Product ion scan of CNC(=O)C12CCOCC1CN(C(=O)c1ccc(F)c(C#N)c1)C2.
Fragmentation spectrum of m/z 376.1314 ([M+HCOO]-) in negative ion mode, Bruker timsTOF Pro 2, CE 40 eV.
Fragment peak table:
INTENSE [>30%]	120.025 [C7H3FN-],126.093 [C7H12NO-],163.032 [C8H4FN2O-],243.094 [C14H12FN2O-],255.094 [C15H12FN2O-],273.105 [C15H14FN2O2-]
MODERATE [5-30%]	164.015,330.125 [C17H17FN3O3-]
Collision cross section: 184.6
